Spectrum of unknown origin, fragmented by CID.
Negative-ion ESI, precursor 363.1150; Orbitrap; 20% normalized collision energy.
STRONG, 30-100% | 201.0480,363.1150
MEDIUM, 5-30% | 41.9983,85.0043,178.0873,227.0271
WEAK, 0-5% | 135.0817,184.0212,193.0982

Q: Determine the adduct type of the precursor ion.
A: [M-H]-
Q: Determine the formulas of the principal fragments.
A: 227.0271 C9H5F2N2O3-, 201.0480 C8H7F2N2O2-, 193.0982 C10H13N2O2-, 184.0212 C8H4F2NO2-, 178.0873 C10H12NO2-, 85.0043 C2HN2O2-, 41.9983 CNO-
Q: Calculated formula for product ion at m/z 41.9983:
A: CNO-
Q: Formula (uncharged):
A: C18H18F2N2O4
Q: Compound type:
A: Phenylacetamides
Q: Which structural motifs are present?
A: amide, phenol, alcohol, benzene ring, aryl fluoride
Q: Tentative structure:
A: CCc1c(C(=O)NNC(=O)C(O)c2cc(F)cc(F)c2)ccc(O)c1C
